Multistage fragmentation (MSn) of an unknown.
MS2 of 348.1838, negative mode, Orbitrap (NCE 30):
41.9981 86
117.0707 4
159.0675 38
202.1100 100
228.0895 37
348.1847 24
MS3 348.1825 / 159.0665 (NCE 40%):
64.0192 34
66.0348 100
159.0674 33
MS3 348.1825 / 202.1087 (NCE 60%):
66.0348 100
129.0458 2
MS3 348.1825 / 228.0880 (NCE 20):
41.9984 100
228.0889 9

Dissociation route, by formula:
C20H22N5O-, minus C12H15NO gives C8H7N4-
C20H22N5O-, minus C10H10O gives C10H12N5-
C20H22N5O-, minus C9H12 gives C11H10N5O-
{"adduct": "[M-H]-", "formula": "C20H23N5O", "smiles": "CCC(C(=O)NCCNc1ccc(-n2cccc2)nn1)c1ccccc1"}
